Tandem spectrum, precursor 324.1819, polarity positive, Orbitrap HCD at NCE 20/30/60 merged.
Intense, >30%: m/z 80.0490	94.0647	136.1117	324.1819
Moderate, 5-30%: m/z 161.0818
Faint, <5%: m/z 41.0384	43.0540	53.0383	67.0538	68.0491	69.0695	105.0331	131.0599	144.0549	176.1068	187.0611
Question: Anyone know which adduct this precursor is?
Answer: [M+H]+
Question: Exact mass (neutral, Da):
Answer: 323.1746
Question: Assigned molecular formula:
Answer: C18H21N5O
Question: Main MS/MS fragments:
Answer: 161.0818 C8H9N4+; 136.1117 C9H14N+; 105.0331 C7H5O+; 94.0647 C6H8N+; 80.0490 C5H6N+
Question: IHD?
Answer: 11
Question: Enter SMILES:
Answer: CC(C)CC(C(=O)Nc1cccc(-c2ncn[nH]2)c1)n1cccc1
